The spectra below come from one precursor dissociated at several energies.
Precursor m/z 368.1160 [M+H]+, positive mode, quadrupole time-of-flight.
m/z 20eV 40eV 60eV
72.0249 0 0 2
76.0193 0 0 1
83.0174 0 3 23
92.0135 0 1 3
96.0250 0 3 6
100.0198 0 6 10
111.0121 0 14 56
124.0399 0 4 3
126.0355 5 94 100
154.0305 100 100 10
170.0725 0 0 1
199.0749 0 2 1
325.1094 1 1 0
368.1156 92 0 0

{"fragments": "126.0355 C6H5FNO+; 83.0174 C4H2FN+", "formula": "C18H14FN5O3", "smiles": "O(C)c1cnc(F)c(-c2nc(-c3cccc(-n4c(C)c[nH]c4=O)c3)no2)c1", "name": "1-{3-[5-(2-fluoro-5-methoxypyridin-3-yl)-1,2,4-oxadiazol-3-yl]phenyl}-5-methyl-2,3-dihydro-1H-imidazol-2-one"}
